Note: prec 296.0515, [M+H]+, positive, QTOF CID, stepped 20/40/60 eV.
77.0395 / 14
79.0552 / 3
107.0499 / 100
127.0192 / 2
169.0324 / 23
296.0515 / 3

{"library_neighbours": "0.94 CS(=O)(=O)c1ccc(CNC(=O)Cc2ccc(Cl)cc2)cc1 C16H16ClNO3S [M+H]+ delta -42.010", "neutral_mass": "295.0434", "formula": "C14H14ClNO2S", "groups": "sulfone, aniline nitrogen, benzene ring, aryl chloride", "name": "2-chloro-N-[(4-methanesulfonylphenyl)methyl]aniline", "smiles": "CS(=O)(=O)c1ccc(CNc2ccccc2Cl)cc1"}
